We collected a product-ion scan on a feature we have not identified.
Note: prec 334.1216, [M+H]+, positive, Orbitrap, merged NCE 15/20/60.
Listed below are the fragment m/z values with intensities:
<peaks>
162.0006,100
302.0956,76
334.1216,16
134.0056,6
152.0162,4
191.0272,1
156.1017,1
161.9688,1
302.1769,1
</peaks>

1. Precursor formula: C16H20N3O3S+
2. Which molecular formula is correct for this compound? C16H19N3O3S
3. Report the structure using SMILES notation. COC(=O)N1CCC(CNC(=O)c2ccc3ncsc3c2)CC1
